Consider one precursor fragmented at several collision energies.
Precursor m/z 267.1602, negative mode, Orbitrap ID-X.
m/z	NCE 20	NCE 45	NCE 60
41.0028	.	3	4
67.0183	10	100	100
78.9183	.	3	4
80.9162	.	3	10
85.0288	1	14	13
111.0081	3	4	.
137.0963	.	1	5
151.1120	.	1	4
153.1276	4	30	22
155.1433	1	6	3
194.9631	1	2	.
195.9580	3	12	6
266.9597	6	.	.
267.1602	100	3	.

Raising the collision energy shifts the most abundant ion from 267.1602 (C15H23O4-) to 67.0183 (C4H3O-).
{"adduct": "[M-H]-", "formula": "C15H24O4", "smiles": "O=C(O)C1CC1C(=O)OC1CC(C)CCC1C(C)C"}
